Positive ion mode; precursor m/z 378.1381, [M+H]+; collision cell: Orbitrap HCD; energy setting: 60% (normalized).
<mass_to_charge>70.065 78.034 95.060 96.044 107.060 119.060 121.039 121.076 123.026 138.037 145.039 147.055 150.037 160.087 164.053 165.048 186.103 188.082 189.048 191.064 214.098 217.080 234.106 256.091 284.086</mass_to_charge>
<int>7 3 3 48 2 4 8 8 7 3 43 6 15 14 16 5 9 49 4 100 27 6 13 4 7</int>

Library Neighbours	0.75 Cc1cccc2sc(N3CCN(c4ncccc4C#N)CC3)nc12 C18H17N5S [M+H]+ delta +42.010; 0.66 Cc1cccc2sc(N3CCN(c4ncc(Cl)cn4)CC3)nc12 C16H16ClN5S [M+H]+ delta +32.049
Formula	C20H19N5OS
Smiles	Cc1cccc2sc(N3CCN(c4cc(=O)n5ccccc5n4)CC3)nc12
Name	2-[4-(4-methyl-1,3-benzothiazol-2-yl)piperazin-1-yl]-4H-pyrido[1,2-a]pyrimidin-4-one
